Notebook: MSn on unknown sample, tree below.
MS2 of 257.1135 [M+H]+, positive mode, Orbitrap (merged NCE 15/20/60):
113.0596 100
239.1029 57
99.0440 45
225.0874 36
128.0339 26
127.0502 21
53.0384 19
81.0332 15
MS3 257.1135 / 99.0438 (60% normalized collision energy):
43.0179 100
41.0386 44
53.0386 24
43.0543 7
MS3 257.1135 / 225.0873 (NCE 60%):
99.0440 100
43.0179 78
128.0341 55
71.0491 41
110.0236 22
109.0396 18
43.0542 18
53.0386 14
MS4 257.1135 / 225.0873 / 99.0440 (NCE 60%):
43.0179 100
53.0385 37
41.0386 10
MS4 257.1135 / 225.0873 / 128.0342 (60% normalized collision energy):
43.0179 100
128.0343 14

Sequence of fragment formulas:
C11H17N2O5+, minus C6H10N2O3 gives C5H7O2+
C11H17N2O5+, minus CH4O gives C10H13N2O4+, minus C5H6N2O2 gives C5H7O2+
C11H17N2O5+, minus CH4O gives C10H13N2O4+, minus C5H7NO gives C5H6NO3+
Question: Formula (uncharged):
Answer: C11H16N2O5
Question: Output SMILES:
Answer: COCC(C)(CC(=O)O)NC(=O)c1cc(C)on1
